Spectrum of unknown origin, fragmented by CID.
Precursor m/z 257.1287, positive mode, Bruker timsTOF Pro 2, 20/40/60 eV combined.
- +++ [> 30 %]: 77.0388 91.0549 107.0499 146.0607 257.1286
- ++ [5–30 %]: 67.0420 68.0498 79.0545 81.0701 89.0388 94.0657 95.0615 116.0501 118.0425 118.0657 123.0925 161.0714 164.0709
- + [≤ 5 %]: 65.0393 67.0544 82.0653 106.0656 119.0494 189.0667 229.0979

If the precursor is [M+H-H2O]+, then M = 257.1287 + 17.0033 = 274.1320 Da.
With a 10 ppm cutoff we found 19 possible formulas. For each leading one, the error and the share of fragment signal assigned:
C15H18N2O3 +0.9 ppm, 100%
C9H19N6O2P +4.7 ppm, 100%
C8H15FN8O2 +6.5 ppm, 100%
Candidate C15H18N2O3 preferred (+0.9 ppm, RDBE 8); candidates such as C9H19N6O2P achieve the same coverage only with more heteroatom kinds.
Fragment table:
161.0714 C9H9N2O+, loss of C6H8O
123.0925 C7H11N2+, loss of C8H6O2
107.0499 C7H7O+, loss of C8H10N2O
95.0615 C5H7N2+, loss of C10H10O2
91.0549 C7H7+, loss of C8H10N2O2; benzyl/tropylium
79.0545 C6H7+, loss of C9H10N2O2
77.0388 C6H5+, loss of C9H12N2O2; phenyl
Likely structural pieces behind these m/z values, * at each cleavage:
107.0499 *c1ccccc1CO
91.0549 *Cc1ccccc1*
79.0545 *c1ccccc1*
77.0388 *c1ccccc1*
Output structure OCc1ccccc1OCc1nc(C2CCCC2)no1, formula C15H18N2O3.
